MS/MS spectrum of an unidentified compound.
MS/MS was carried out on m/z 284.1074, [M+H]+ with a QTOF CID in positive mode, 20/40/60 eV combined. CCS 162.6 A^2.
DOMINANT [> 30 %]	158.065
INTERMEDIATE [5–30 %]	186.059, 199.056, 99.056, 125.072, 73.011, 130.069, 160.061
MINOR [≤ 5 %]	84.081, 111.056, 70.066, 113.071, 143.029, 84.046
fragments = 199.056 C8H11N2O2S+, 186.059 C8H12NO2S+, 158.065 C7H12NOS+, 125.072 C6H9N2O+, 99.056 C4H7N2O+
formula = C12H17N3O3S
smiles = Cc1cc(NC(=O)C(C)SCC(=O)NC2CC2)no1
